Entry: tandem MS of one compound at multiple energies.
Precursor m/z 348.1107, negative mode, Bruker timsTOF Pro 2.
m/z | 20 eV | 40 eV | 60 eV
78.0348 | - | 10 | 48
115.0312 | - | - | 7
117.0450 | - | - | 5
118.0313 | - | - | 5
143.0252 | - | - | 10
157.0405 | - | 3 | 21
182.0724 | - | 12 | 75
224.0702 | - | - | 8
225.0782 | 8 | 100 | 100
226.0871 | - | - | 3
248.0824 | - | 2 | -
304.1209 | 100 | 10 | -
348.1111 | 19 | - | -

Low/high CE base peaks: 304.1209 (C17H14N5O-) / 225.0782 (C12H9N4O-).
{"adduct": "[M-H]-", "fragments": "304.1209 C17H14N5O-; 225.0782 C12H9N4O-; 182.0724 C11H8N3-; 78.0348 C5H4N-", "formula": "C18H15N5O3", "smiles": "O=C(Nc1cccc(-c2nc(C3CC3)n[nH]2)c1)c1ccnc(C(=O)O)c1"}
